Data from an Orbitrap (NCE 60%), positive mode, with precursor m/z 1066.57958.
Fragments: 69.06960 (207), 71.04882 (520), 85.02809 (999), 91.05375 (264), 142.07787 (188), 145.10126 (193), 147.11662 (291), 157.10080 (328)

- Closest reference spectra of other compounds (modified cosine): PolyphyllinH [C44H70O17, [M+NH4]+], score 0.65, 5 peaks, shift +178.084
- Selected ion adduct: [M+NH4]+
- Proposed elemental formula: C51H84O22
- What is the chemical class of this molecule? Steroidal glycosides
- Natural-product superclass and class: Terpenoids > Steroids
- Groups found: alcohol; glycoside; steroid-type tetracycle
- Enter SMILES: CC(CCC1(O)OC2CC3C4CC=C5CC(OC6OC(CO)C(OC7OC(C)C(O)C(O)C7O)C(O)C6OC6OC(C)C(O)C(O)C6O)CCC5(C)C4CCC3(C)C2C1C)COC1OC(CO)C(O)C(O)C1O
- In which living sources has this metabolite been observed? Tribulus terrestris, Trigonella foenum-graecum, Asparagus officinalis, among others
